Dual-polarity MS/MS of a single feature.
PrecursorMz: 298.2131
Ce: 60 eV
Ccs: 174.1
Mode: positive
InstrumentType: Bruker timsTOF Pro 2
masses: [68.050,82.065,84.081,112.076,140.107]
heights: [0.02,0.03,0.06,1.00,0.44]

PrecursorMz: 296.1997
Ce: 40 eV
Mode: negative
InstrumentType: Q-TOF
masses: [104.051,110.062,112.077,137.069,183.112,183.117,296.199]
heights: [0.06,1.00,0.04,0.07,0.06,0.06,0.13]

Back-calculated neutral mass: 297.2058 from 298.2131 as [M+H]+, 297.2070 from 296.1997 as [M-H]-.
Composition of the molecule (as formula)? C15H27N3O3
Fragment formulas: from the [M+H]+ precursor, 140.107 C8H14NO+, 112.076 C6H10NO+, 84.081 C5H10N+
SMILES: CC(C)NC(=O)CCNC(=O)C1(N2CCOCC2)CCC1
